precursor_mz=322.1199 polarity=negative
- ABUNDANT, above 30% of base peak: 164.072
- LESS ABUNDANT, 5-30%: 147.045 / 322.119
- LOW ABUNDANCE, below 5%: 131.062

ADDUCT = [M-H]-
NEUTRAL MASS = 323.1270
FORMULA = C18H17N3O3
FRAGMENTS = 164.072 C9H10NO2-, 147.045 C9H7O2-
SMILES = O=C(Cc1cn2ccccc2n1)NC(Cc1ccccc1)C(=O)O
INSTRUMENT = Bruker timsTOF Pro 2
COLLISION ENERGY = 20 eV
CCS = 178.6
